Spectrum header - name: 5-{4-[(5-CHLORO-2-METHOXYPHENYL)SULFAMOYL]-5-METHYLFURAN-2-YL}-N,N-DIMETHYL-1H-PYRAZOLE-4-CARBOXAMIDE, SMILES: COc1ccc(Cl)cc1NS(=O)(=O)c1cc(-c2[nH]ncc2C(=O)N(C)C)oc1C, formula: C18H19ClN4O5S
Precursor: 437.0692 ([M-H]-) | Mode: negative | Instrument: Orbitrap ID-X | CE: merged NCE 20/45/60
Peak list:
STRONG (> 30 %) at m/z 140.9978 156.0212 172.0269 217.0846 437.0691.
MEDIUM (5–30 %) at m/z 144.0320 145.0398 216.0768 218.0924 232.0717 232.1080 342.0635.
